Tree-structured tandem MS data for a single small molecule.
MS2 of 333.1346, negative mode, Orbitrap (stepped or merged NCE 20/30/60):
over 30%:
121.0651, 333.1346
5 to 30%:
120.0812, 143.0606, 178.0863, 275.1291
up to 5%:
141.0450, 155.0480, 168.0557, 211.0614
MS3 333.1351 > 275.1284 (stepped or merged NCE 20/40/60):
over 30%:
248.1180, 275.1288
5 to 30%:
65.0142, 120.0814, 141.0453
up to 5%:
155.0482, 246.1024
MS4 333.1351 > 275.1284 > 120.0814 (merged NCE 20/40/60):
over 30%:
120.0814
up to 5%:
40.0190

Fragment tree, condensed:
C19H17N4O2- -(C2H2O2)-> C17H15N4- -(C9H5N3)-> C8H10N-
Precursor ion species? [M-H]-
What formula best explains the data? C19H18N4O2
What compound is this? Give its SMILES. Cc1cc(C)cc(OCC(=O)NN=Cc2cnc3ccccc3n2)c1
What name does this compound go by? 2-(3,5-dimethylphenoxy)-N'-(2-quinoxalinylmethylene)acetohydrazide
